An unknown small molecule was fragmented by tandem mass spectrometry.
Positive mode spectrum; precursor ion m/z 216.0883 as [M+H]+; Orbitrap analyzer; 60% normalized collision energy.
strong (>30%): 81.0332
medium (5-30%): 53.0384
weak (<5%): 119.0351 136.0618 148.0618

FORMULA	C10H9N5O
NP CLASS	Alkaloids; Pseudoalkaloids; Purine alkaloids
NAME	kinetin
SMILES	c1coc(CNc2ncnc3nc[nH]c23)c1
